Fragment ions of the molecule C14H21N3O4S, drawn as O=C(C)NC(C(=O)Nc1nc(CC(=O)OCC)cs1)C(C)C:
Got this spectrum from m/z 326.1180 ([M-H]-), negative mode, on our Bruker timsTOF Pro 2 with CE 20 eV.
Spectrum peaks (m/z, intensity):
strong (>30%): 185.039 326.119
medium (5-30%): 138.998 158.028 238.066 284.107
weak (<5%): 140.071 140.083 250.121 280.077
